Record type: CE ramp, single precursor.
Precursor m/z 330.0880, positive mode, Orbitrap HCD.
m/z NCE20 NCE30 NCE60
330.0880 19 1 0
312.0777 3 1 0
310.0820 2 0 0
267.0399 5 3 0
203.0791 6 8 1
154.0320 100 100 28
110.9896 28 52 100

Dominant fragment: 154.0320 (C7H8NOS+) at low energy, 110.9896 (C5H3OS+) at high energy.
Adduct	[M+H]+
Formula	C14H14F3N3OS
Smiles	FC(F)(F)c1cc(C2CC2)n(CCNC(=O)c2ccsc2)n1
